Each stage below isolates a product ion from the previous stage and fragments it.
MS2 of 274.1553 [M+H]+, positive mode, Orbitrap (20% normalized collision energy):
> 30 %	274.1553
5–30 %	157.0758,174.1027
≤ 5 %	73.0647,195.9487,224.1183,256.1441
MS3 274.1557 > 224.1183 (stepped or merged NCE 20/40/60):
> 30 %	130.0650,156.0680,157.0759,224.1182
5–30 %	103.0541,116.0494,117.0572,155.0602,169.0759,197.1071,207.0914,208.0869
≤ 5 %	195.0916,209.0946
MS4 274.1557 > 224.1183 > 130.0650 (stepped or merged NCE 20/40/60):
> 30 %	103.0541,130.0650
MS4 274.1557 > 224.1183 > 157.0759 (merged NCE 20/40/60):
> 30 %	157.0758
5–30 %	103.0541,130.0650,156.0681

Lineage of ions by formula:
C15H20N3O2+ -(CH6O2)-> C14H14N3+ -(C5H6N2)-> C9H8N+
C15H20N3O2+ -(CH6O2)-> C14H14N3+ -(C4H5N)-> C10H9N2+
State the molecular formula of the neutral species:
C15H19N3O2
Connectivity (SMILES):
COCC(C)C(=O)NCc1ccccc1-n1ccnc1
